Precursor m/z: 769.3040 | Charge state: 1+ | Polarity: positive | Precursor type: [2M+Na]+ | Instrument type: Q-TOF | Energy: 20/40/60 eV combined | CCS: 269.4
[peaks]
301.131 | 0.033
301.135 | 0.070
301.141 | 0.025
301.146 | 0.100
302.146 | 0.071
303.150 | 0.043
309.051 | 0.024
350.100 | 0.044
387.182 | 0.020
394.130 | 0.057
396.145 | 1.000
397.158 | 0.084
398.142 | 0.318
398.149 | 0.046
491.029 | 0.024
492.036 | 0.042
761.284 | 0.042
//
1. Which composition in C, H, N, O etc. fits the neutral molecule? C20H24ClN3O2
2. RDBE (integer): 10
3. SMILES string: Cc1ccc(Cl)cc1N1CCC(CNC(=O)c2noc3c2CCCC3)C1
4. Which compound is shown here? N-{[1-(5-chloro-2-methylphenyl)pyrrolidin-3-yl]methyl}-4,5,6,7-tetrahydro-1,2-benzoxazole-3-carboxamide
